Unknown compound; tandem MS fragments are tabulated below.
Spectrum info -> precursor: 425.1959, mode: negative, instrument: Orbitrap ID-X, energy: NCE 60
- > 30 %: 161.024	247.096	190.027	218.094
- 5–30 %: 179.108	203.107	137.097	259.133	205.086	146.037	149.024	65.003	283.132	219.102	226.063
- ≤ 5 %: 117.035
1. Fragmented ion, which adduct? [M-H]-
2. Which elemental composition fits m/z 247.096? C14H15O4-
3. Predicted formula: C25H30O6
4. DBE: 11
5. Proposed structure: CCCCCc1cc2cc(O)cc(Oc3c(O)cc(O)cc3CCCCC)c2c(=O)o1
